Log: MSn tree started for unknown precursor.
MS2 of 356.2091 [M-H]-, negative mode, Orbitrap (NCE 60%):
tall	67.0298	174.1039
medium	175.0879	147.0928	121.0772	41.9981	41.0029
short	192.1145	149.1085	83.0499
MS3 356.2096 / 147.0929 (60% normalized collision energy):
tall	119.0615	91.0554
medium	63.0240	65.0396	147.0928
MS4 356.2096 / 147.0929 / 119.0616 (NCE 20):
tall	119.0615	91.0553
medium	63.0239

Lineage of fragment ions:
C19H26N5O2-, minus C10H15N3O2 gives C9H11N2-, minus C2H4 gives C7H7N2-
{"formula": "C19H27N5O2", "smiles": "O=C(CCc1n[nH]c2c1CCCC2)NC1CC(Cn2cccn2)CC1O"}
